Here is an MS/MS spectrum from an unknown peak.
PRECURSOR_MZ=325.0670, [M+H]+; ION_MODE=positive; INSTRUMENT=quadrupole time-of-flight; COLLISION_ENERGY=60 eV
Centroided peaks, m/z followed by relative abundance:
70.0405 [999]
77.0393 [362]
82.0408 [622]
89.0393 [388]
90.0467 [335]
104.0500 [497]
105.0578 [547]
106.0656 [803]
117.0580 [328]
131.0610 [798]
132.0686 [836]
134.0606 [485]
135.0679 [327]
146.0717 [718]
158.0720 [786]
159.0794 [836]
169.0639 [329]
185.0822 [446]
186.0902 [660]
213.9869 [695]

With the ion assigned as [M+H]+, the free molecule has mass 325.0670 - 1.0073 = 324.0597.
The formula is C13H17BrN4O (+3.5 ppm, RDBE 7).
What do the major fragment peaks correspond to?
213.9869 C8H9BrNO+, loss of C5H9N3
106.0656 C7H8N+, loss of C6H10BrN3O
105.0578 C7H7N+, loss of C6H11BrN3O
82.0408 C3H4N3+, loss of C10H14BrNO
70.0405 C2H4N3+, loss of C11H14BrNO
Pieces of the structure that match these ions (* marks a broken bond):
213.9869 *CNc1cc(CO)ccc1Br
82.0408 *Cc1ncnn1*
70.0405 *c1ncnn1*
Best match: CC(C)n1ncnc1CNc1cc(CO)ccc1Br [C13H17BrN4O]
